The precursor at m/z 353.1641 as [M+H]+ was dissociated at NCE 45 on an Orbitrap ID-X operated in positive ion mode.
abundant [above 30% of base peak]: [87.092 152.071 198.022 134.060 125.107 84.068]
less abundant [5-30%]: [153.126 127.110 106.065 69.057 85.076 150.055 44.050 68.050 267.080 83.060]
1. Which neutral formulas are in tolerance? C16H24N4O3S (-0.3 ppm), C14H26F2N4S2 (+0.4 ppm), C16H30ClO4P (-0.6 ppm), C9H18F6N8 (+2.7 ppm); 27 CHNOPSFCl formulas within 5 ppm
2. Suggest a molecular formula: C16H24N4O3S
3. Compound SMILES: Cc1ccc(S(=O)(=O)N2CCC(N3CCNCC3)C2)cc1C(N)=O
